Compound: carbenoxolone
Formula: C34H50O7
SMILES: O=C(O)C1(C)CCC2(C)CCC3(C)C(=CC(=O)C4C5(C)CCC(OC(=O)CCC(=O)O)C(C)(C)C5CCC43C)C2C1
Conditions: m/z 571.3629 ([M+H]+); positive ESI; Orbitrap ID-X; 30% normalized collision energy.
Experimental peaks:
95.0853(14), 123.1166(12), 135.1170(8), 149.1324(16), 161.1323(10), 175.1487(12), 177.1642(19), 189.1642(21), 217.1594(18), 235.1704(11), 263.1657(7), 357.2440(9), 435.3272(9), 453.3383(100).
